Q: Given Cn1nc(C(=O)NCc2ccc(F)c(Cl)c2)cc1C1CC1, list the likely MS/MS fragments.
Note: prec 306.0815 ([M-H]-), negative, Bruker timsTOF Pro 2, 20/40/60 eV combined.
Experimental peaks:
STRONG: m/z 306.0814 [C15H14ClFN3O-]	183.9966 [C8H4ClFNO-]	156.0015 [C7H4ClFN-]
MEDIUM: m/z 121.0764 [C7H9N2-]
WEAK: m/z 128.0139 [C8H2NO-]	148.0191
CCS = 176.8
